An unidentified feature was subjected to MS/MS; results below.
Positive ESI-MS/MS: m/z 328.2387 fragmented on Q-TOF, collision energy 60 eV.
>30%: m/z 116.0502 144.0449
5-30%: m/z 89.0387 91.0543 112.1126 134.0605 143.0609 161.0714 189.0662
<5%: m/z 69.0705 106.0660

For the [M+H]+ case the neutral comes to 328.2387 - 1.0073 = 327.2314 Da.
12 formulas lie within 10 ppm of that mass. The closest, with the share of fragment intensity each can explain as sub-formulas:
C12H31ClFN7 +0.2 ppm, 38%
C20H29N3O +1.1 ppm, 96%
C17H30FN3O2 -2.4 ppm, 11%
C18H34NO2P -3.9 ppm, 11%
C13H26FN9 +5.8 ppm, 14%
With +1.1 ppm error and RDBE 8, C20H29N3O fits the fragments better than the alternatives.
So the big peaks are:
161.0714 C9H9N2O+, loss of C11H21N
144.0449 C9H6NO+, loss of C11H24N2
134.0605 C8H8NO+, loss of C12H22N2
116.0502 C8H6N+, loss of C12H24N2O
112.1126 C7H14N+, loss of C13H16N2O
91.0543 C7H7+, loss of C13H23N3O; benzyl/tropylium
89.0387 C7H5+, loss of C13H25N3O
Rough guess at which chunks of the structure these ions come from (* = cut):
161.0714 *NC(=O)c1cccc(CC#N)c1
144.0449 *C(=O)c1cccc(CC#N)c1
134.0605 *Cc1cccc(C(=O)N*)c1
116.0502 *c1cccc(CC#N)c1
The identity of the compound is CC(C)(CCN1CCCCCC1)NC(=O)c1cccc(CC#N)c1, formula C20H29N3O.
